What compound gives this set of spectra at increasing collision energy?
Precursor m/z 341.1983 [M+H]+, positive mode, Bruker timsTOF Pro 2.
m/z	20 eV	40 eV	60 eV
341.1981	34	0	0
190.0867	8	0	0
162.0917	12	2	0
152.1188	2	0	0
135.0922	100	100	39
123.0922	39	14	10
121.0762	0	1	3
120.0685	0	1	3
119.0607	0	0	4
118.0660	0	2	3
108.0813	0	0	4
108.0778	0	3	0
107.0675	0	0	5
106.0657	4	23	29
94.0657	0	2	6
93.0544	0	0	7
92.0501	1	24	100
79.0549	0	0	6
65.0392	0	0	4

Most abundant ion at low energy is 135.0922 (C8H11N2+); at high energy it is 92.0501 (C6H6N+).
Best-fit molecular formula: C19H24N4O2
Best-matching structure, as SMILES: CCC(=O)NC(C(=O)NCc1cccnc1N(C)C)c1ccccc1
